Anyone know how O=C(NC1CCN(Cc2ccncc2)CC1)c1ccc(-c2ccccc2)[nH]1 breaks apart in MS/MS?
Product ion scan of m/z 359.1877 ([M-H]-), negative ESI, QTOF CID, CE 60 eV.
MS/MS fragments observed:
115.0554=20|140.0494=3 (C10H6N-)|142.0661=100 (C10H8N-)|185.0704=3 (C11H9N2O-)|211.0871=9 (C13H11N2O-)
CCS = 201.8
